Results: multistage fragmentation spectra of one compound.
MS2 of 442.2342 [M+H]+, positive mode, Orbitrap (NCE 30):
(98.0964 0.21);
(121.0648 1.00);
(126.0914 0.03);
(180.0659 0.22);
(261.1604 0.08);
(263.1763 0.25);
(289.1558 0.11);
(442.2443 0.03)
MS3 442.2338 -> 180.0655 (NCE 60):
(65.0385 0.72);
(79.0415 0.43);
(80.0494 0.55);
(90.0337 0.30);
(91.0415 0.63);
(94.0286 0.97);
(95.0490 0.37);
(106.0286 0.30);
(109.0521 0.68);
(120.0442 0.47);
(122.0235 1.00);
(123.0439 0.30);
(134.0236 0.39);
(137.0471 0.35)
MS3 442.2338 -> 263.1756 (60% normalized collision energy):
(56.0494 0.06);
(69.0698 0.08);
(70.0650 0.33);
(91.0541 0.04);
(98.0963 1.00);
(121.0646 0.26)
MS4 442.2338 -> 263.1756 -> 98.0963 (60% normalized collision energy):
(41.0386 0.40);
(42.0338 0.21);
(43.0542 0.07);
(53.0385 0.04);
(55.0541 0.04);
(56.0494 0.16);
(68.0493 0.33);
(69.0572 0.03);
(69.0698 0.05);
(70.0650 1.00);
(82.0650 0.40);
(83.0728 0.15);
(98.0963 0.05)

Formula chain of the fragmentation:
C24H32N3O5+ -(C15H22N2O2)-> C9H10NO3+
C24H32N3O5+ -(C9H9NO3)-> C15H23N2O2+ -(C9H11NO2)-> C6H12N+
Best-fit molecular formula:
C24H31N3O5
What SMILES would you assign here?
COc1cccc(CNC(=O)C2(C)CCCN(C(=O)Nc3cc(OC)cc(OC)c3)C2)c1
What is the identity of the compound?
N1-(3,5-DIMETHOXYPHENYL)-N3-[(3-METHOXYPHENYL)METHYL]-3-METHYLPIPERIDINE-1,3-DICARBOXAMIDE
